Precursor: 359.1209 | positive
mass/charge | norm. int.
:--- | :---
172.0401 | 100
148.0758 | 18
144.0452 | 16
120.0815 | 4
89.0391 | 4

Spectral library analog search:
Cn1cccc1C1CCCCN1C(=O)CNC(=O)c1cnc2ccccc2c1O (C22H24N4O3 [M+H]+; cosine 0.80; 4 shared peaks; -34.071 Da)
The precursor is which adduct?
[M+H]+
State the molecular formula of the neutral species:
C19H16F2N2O3
Precursor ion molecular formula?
C19H17F2N2O3+
Major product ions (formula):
148.0758 C9H10NO+, 89.0391 C7H5+
Neutral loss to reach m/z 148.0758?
C10H7F2NO2
Predicted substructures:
amide, benzene ring, pyridine
What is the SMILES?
O=C(NCCc1ccccc1OC(F)F)c1c[nH]c(=O)c2ccccc12
Compound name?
N-{2-[2-(difluoromethoxy)phenyl]ethyl}-1-oxo-1,2-dihydroisoquinoline-4-carboxamide
Instrument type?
Bruker timsTOF Pro 2
Which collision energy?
40 eV
CCS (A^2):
178.9
